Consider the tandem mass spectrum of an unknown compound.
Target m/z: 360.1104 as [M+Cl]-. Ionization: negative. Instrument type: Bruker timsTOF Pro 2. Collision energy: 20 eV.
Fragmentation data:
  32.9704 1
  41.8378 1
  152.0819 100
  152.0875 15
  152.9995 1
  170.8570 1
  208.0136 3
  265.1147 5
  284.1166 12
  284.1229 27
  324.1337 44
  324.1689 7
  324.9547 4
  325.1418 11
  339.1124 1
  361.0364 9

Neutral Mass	325.1402
Fragments	325.1418 C16H18F3N3O-, 324.1337 C16H17F3N3O-, 284.1229 C16H15FN3O-, 152.0875 C9H11FN-, 152.0819 C7H10N3O-
Neutral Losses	Cl (a chlorine radical) to 325.1418; ClH (hydrogen chloride) to 324.1337
Formula	C16H18F3N3O
Groups	amide, benzene ring, pyrazole, trifluoromethyl
Smiles	CCCc1cc(C(=O)NCC(c2ccccc2)C(F)(F)F)[nH]n1
